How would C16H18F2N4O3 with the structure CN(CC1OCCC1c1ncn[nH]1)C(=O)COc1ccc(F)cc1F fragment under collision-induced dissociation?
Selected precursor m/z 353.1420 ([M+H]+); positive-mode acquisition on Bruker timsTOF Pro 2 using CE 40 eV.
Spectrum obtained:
96.056 7
98.061 26
108.056 10
110.072 17
115.036 3
122.072 31
123.043 14
124.088 19
134.072 13
137.083 100
138.066 3
143.031 21
151.098 5
152.082 63
180.101 5
181.109 5
CCS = 177.0
